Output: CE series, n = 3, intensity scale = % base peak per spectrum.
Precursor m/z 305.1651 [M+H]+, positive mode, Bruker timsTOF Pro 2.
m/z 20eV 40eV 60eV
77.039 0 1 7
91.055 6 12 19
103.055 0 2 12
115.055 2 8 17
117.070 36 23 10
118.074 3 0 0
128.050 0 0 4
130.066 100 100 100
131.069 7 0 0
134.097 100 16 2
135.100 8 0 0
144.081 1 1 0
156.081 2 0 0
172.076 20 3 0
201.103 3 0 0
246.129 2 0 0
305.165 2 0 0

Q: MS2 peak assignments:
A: 172.076 C11H10NO+; 134.097 C9H12N+; 130.066 C9H8N+; 117.070 C9H9+; 115.055 C9H7+; 103.055 C8H7+; 91.055 C7H7+
Q: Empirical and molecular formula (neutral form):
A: C20H20N2O
Q: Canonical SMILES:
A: c1cccc2c(CCC(=O)NC3CC3c3ccccc3)c[nH]c12
